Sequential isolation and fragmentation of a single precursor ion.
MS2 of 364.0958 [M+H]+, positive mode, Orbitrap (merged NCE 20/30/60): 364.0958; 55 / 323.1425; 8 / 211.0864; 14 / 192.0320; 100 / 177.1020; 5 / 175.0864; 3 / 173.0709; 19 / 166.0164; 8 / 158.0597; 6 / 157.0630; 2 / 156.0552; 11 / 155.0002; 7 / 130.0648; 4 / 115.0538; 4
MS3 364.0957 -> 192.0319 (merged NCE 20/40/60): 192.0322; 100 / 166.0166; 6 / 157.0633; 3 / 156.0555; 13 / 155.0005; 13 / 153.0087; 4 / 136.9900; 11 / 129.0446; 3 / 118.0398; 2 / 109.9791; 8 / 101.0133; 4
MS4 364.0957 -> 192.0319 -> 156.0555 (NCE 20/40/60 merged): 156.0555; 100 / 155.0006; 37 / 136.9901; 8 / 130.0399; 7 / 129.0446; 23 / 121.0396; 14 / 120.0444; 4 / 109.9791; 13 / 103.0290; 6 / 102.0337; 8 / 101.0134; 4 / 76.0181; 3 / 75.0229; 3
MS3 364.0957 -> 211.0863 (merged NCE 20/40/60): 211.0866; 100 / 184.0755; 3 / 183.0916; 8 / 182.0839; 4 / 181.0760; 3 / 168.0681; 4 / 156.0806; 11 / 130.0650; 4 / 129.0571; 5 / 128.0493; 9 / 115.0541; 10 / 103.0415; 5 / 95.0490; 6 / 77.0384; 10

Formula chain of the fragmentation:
C19H15ClN5O+ -(C10H8N2O)-> C9H7ClN3+ -(ClH)-> C9H6N3+
C19H15ClN5O+ -(C6H4ClN3)-> C13H11N2O+
formula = C19H14ClN5O
smiles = c1cc(-c2ccccc2)nn(C2CN(c3ncc(C#N)cc3Cl)C2)c1=O
